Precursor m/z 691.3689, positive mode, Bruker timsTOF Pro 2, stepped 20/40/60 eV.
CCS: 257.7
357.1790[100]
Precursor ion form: [2M+Na]+
Neutral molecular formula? C18H26N2O4
Write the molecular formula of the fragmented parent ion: C36H52N4NaO8+
Formula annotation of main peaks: 357.1790 C18H26N2NaO4+
Sum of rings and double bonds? 7
